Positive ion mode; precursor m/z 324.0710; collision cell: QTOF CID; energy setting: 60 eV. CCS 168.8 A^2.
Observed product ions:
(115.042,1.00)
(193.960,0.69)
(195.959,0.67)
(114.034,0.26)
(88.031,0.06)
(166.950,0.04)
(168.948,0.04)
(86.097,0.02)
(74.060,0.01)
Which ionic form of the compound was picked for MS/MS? [M+H]+
Determine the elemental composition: C14H18BrN3O
functional_groups: amide, secondary amine, nitrile, benzene ring, aryl bromide
Structure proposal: CN(C)C(=O)C(C)(C)NCc1ccc(C#N)cc1Br
